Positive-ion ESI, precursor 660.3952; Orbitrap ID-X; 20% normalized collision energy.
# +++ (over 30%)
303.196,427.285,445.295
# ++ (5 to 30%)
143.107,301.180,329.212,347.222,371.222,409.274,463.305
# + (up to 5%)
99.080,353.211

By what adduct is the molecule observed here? [M+NH4]+. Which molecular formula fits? C33H54O12. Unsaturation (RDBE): 7. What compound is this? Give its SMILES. C(C)(O)(C(O)CCC(C)(C)OC1OC(CO)C(O)C(O)C1O)C1CCC2(O)C3=CC(=O)C4CC(O)C(O)CC4(C)C3CCC12C. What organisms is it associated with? Rhaponticum carthamoides, Pfaffia iresinoides.
